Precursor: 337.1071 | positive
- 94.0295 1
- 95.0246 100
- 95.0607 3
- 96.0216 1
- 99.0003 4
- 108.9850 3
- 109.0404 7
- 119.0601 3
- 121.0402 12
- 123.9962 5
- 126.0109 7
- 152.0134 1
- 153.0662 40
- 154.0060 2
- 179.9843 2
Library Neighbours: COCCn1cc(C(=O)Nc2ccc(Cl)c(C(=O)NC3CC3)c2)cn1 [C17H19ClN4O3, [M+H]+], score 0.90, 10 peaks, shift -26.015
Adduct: [M+H]+
Formula: C15H17ClN4O3
Fragments: 153.0662 C7H9N2O2+, 126.0109 C6H5ClN+, 123.9962 C6H3ClN+, 121.0402 C6H5N2O+, 109.0404 C5H5N2O+, 95.0246 C4H3N2O+
Groups: amide; methoxy; benzene ring; pyrazole; aryl chloride
Smiles: CNC(=O)c1cc(NC(=O)c2cnn(CCOC)c2)ccc1Cl
Name: N-[4-chloro-3-(methylcarbamoyl)phenyl]-1-(2-methoxyethyl)-1H-pyrazole-4-carboxamide
Instrument: Bruker timsTOF Pro 2
Collision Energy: 60 eV
Ccs: 176.6
